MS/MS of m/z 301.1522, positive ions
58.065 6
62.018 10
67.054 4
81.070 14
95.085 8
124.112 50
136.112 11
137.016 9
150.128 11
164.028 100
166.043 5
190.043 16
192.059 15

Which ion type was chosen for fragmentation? [M+H]+
Possible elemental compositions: C15H19F3N2O (-0.1 ppm), C9H21FN4O6 (+1.4 ppm), C17H23ClF2 (-2.4 ppm), C12H20F4N2O2 (-3.9 ppm); 14 CHNOPSFCl formulas within 5 ppm
Formula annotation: C15H19F3N2O
Which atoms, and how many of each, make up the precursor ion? C15H20F3N2O+
Formula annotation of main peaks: 81.070 C6H9+, 67.054 C5H7+, 58.065 C3H8N+
Structural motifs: amide, tertiary amine, benzene ring, piperidine, trifluoromethyl
Proposed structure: O=C(CN1CCC(C(F)(F)F)CC1)NCc1ccccc1
Instrument: Orbitrap ID-X
Which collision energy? 60% (normalized)
